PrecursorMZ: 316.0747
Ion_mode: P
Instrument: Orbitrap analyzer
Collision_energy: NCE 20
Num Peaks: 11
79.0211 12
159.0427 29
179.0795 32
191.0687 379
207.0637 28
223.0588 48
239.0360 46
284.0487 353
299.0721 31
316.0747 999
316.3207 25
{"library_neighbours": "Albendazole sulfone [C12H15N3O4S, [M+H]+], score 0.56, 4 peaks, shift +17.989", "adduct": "[M+H]+", "candidate_formulas": "C7H14F5N3O3S (-0.6 ppm), C15H13N3O3S (-1.1 ppm), C13H7F2N7O (-1.9 ppm), C11H16ClF2NO5 (-3.4 ppm); 33 CHNOPSFCl formulas within 5 ppm", "formula": "C15H13N3O3S", "precursor_ion": "C15H14N3O3S+", "fragments": "299.0721 C15H13N3O2S+, 284.0487 C14H10N3O2S+, 239.0360 C9H9N3O3S+, 191.0687 C9H9N3O2+", "class": "Organoheterocyclic compounds / Benzimidazoles", "groups": "methoxy; carbamate; benzene ring; imidazole", "smiles": "COC(=O)Nc1nc2ccc([S+]([O-])c3ccccc3)cc2[nH]1", "name": "[2-(methoxycarbonylamino)-1H-benzimidazol-5-yl]-oxido-phenylsulfanium"}
